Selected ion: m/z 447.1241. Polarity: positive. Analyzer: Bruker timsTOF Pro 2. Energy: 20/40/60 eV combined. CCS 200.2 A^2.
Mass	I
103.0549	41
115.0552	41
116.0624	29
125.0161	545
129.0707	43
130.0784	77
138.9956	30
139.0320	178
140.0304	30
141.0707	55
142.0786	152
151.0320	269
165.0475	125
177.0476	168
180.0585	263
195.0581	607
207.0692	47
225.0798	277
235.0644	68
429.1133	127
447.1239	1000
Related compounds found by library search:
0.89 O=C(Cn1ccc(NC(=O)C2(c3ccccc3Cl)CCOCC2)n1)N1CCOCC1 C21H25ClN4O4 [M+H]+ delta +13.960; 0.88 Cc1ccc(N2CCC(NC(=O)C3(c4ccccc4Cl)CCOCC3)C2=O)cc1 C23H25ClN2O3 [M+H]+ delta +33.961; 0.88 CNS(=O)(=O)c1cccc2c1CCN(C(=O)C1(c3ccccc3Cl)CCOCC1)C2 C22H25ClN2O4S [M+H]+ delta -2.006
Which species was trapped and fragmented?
[M+H]+
Which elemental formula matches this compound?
C23H24Cl2N2O3
Fragment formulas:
225.0798 C11H14ClN2O+, 195.0581 C11H12ClO+, 180.0585 C10H11ClN+, 151.0320 C9H8Cl+, 125.0161 C7H6Cl+
Are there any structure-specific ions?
125.0161 = chlorobenzyl
Molecular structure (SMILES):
O=C1C(NC(=O)C2(c3ccccc3Cl)CCOCC2)CCCN1c1ccccc1Cl
